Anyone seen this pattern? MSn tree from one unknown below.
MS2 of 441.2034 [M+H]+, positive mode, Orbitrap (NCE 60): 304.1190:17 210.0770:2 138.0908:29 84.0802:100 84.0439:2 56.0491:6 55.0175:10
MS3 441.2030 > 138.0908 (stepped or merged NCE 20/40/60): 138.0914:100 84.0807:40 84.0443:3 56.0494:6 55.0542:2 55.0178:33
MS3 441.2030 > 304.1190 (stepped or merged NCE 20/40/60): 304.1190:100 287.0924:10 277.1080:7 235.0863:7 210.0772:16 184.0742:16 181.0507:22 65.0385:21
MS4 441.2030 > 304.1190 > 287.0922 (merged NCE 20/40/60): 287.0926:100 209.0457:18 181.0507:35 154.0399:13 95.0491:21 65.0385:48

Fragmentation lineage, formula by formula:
C25H25N6O2+ -(C17H13N5O)-> C8H12NO+
C25H25N6O2+ -(C8H11NO)-> C17H14N5O+ -(H3N)-> C17H11N4O+
Elemental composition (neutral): C25H24N6O2
Class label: Benzenoids > Benzene and substituted derivatives > Diphenylethers
SMILES: C=CC(=O)N1CCCC(n2nc(-c3ccc(Oc4ccccc4)cc3)c3c(N)ncnc32)C1
Compound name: Ibrutinib
